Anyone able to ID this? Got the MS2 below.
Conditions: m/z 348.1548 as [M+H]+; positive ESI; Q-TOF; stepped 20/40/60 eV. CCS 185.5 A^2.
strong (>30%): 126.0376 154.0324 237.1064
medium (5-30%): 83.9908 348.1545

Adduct [M+H]+ -> M = 348.1548 - 1.0073 = 347.1475 Da
Elemental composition C18H22FN3OS (+2.2 ppm, RDBE 9), picked from 62 formulas within 10 ppm.
What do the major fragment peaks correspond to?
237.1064 C12H17N2OS+, loss of C6H6FN
154.0324 C7H8NOS+, loss of C11H15FN2
126.0376 C6H8NS+, loss of C12H15FN2O
83.9908 C3H2NS+, loss of C15H21FN2O
Cleavage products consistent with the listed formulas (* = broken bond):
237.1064 *C1CCN(C(=O)c2cnc(CCC)s2)CC1
154.0324 *C(=O)c1cnc(CCC)s1
126.0376 *c1cnc(CCC)s1
83.9908 *c1cnc(*)s1
Output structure CCCc1ncc(C(=O)N2CCC(Nc3ccc(F)cc3)CC2)s1, formula C18H22FN3OS.
